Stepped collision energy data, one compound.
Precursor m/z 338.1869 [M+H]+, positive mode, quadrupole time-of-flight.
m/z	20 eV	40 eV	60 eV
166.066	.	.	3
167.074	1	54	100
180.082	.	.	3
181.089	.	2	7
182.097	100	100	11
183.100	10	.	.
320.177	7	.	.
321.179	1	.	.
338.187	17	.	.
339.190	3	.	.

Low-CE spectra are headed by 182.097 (C13H12N+); high-CE spectra are headed by 167.074 (C12H9N+).
{"fragments": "182.097 C13H12N+, 167.074 C12H9N+", "formula": "C20H23N3O2", "name": "N-[(4-methylphenyl)(pyridin-2-yl)methyl]-7-oxoazepane-2-carboxamide", "smiles": "Cc1ccc(C(NC(=O)C2CCCCC(=O)N2)c2ccccn2)cc1"}
